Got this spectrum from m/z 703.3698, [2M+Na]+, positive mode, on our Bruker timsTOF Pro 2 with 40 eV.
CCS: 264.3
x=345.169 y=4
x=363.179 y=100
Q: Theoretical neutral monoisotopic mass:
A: 340.1899
Q: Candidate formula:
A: C19H24N4O2
